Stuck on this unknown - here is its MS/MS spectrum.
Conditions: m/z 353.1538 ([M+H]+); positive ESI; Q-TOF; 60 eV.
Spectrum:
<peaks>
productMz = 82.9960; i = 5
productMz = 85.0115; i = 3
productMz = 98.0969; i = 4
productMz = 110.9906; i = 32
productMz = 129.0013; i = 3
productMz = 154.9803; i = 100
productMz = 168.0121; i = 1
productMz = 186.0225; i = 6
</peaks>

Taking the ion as [M+H]+, the neutral mass is 353.1538 - 1.0073 = 352.1465 Da.
Mass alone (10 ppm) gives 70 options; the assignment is C17H24N2O4S, error +2.4 ppm, RDBE 7.
Given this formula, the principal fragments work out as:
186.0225 C7H8NO3S+, loss of C10H17NO
154.9803 C6H3O3S+, loss of C11H22N2O
129.0013 C5H5O2S+, loss of C12H20N2O2
110.9906 C5H3OS+, loss of C12H22N2O3
98.0969 C6H12N+, loss of C11H13NO4S
82.9960 C4H3S+, loss of C13H22N2O4
Each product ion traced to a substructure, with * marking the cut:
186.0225 *N(C)C(=O)c1ccc(C(=O)O)s1
154.9803 *C(=O)c1ccc(C(=O)O)s1
129.0013 *c1ccc(C(=O)O)s1
98.0969 *C1CCCC1N(*)C
Structure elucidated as COC1CCN(C2CCCC2N(C)C(=O)c2ccc(C(=O)O)s2)C1; its formula is C17H24N2O4S.
